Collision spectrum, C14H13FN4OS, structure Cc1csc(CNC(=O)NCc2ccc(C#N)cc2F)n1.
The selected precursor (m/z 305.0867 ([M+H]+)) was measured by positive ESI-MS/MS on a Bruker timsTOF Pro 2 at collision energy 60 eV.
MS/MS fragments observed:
strong (>30%): 112.0225
medium (5-30%): 70.9963 72.0041 85.0117 107.0304 [C7H4F+] 134.0409 [C8H5FN+]
weak (<5%): 100.0226
CCS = 173.0
